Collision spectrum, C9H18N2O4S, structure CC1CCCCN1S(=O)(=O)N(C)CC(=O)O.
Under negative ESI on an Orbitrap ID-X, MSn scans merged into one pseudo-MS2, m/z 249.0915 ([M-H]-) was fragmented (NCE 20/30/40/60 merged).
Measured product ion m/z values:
[63.9623] 100
[64.9701] 50
[162.0590] 51
[191.0859] 6
[249.0907] 40
